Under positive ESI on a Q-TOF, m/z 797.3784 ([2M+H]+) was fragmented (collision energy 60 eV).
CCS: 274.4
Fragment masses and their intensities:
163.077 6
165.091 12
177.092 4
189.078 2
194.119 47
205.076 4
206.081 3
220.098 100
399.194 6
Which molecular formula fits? C22H26N2O5
Which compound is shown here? N-[2-(2,3-dihydro-1,4-benzodioxin-6-yl)ethyl]-6,7-dimethoxy-1,2,3,4-tetrahydroisoquinoline-2-carboxamide
Structural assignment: C(Cc1ccc2c(c1)OCCO2)NC(=O)N1CCc2cc(OC)c(OC)cc2C1
